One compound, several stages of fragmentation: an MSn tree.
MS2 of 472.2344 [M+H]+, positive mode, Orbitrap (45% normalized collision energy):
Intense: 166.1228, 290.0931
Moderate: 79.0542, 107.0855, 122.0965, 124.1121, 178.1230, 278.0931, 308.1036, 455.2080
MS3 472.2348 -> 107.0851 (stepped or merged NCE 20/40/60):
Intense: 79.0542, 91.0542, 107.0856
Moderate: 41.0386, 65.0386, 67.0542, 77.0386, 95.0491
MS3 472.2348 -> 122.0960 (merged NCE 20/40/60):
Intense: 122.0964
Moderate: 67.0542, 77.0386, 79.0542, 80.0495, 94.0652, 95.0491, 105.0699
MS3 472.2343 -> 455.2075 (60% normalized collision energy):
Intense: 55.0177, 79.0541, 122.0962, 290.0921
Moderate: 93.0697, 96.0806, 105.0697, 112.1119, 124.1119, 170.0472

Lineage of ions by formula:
C27H30N5O3+ -(C19H19N5O3)-> C8H11+
C27H30N5O3+ -(C19H18N4O3)-> C8H12N+
C27H30N5O3+ -(H3N)-> C27H27N4O3+
Q: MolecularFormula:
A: C27H29N5O3
Q: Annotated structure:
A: c1(Oc2ccccc2)ccc(-c2nn3c(c2C(N)=O)NCCC3C2CCN(C(=O)C=C)CC2)cc1
Q: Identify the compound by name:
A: Zanubrutinib
